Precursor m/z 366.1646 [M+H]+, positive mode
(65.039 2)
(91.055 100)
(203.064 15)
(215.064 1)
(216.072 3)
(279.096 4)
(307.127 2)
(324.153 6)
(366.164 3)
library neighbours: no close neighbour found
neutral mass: 365.1562
candidate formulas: C16H18F3N7 (-0.7 ppm), C21H23N3OS (+3.1 ppm), C16H29FNO3PS (-4.5 ppm), C10H23N9O4S (-5.6 ppm), C14H28N3O4PS (+9.6 ppm); 70 CHNOPSFCl formulas within 10 ppm
formula: C21H23N3OS
fragments: 324.153 C19H22N3S+, 279.096 C17H15N2S+, 203.064 C11H11N2S+, 91.055 C7H7+
smiles: CC(=O)NCCCc1ccc(-c2csc(NCc3ccccc3)n2)cc1
name: N-(3-{4-[2-(benzylamino)-1,3-thiazol-4-yl]phenyl}propyl)acetamide
instrument: Bruker timsTOF Pro 2
collision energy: 40 eV
ccs: 187.6
